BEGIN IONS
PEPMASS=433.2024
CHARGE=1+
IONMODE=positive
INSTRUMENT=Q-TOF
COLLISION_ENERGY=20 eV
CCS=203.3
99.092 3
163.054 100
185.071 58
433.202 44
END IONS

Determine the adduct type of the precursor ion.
[M+H]+
Mass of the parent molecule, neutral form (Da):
432.1944
Best-matching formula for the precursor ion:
C20H29N6O3S+
Fragmentation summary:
185.071 C11H9N2O+
What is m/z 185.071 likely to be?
C11H9N2O+
Neutral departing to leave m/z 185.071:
C9H20N4O2S
Molecular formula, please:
C20H28N6O3S
What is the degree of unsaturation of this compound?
10
List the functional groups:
amide; tertiary amine; sulfonamide; benzene ring; piperazine; pyrazole
Which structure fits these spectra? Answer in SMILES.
N1(S(=O)(=O)N2CCN(C(=O)c3ccc(-n4cc(C)cn4)cc3)CC2)CCN(C)CC1
Library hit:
1-methyl-4-({4-[4-(4-methyl-1H-pyrazol-1-yl)benzoyl]piperazin-1-yl}sulfonyl)piperazine
